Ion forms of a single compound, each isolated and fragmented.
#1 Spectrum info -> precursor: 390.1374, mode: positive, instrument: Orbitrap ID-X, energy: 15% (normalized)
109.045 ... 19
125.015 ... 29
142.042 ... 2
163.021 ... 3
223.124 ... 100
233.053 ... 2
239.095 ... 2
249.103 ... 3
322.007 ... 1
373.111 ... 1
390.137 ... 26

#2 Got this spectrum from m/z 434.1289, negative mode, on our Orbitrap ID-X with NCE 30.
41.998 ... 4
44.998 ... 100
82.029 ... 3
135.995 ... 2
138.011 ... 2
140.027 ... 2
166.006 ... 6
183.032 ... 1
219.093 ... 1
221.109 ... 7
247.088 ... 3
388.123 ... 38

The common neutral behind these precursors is 389.1301 from 390.1374 as [M+H]+; 389.1307 from 434.1289 as [M+HCOO]-.
Elemental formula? C20H21ClFN3O2
Major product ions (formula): from the [M+HCOO]- precursor, 388.123 C20H20ClFN3O2-; 41.998 CNO-
Give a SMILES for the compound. O=C(NCc1ccc(Cl)cc1)NCC1CC(=O)N(Cc2ccc(F)cc2)C1
